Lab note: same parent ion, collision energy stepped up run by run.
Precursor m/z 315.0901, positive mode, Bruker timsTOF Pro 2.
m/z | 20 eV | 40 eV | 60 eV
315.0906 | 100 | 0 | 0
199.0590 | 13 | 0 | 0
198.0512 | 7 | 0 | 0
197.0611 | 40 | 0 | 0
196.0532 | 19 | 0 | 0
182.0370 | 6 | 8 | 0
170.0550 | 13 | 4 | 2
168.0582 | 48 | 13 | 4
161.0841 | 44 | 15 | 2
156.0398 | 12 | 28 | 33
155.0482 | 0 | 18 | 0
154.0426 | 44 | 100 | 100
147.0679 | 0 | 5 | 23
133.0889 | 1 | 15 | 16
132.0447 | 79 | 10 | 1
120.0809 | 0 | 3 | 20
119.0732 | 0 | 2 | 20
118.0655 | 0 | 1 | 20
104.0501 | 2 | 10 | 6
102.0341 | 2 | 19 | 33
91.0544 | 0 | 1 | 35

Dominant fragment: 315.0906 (C17H16ClN2O2+) at low energy, 154.0426 (C8H9ClN+) at high energy.
- By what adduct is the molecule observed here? [M+H]+
- What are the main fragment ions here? 196.0532 C10H11ClNO+, 168.0582 C9H11ClN+, 154.0426 C8H9ClN+, 133.0889 C9H11N+, 132.0447 C8H6NO+, 120.0809 C8H10N+, 119.0732 C8H9N+, 118.0655 C8H8N+
- Anyone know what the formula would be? C17H15ClN2O2
- Molecular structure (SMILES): Cc1cc(Cl)cc(C)c1NC(=O)COc1ccc(C#N)cc1
